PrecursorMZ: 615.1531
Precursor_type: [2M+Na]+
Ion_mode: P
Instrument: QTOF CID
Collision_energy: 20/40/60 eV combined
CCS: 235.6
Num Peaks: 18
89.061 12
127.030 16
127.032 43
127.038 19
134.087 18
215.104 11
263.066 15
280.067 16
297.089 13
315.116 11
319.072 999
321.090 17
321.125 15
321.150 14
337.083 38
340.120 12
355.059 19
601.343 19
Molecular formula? C13H16N2O4S. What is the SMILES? O=C1NCCc2ccc(S(=O)(=O)N3CCOCC3)cc21.
